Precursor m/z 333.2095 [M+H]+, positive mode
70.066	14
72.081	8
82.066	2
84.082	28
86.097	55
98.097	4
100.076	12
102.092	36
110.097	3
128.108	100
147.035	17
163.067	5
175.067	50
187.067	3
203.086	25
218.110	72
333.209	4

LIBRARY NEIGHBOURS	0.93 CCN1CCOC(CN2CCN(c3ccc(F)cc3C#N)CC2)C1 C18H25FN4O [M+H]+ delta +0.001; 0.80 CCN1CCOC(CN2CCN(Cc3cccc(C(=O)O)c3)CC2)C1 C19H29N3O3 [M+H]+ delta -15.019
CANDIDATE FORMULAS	C8H26F2N10S (-2.5 ppm), C18H25FN4O (+3.0 ppm), C12H27F3N4O3 (-3.9 ppm); 21 CHNOPSFCl formulas within 10 ppm
FORMULA	C18H25FN4O
DIAGNOSTIC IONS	100.076 = methylene-morpholinium
SMILES	CCN1CCOC(CN2CCN(c3ccc(C#N)cc3F)CC2)C1
INSTRUMENT	Bruker timsTOF Pro 2
COLLISION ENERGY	40 eV
CCS	186.6
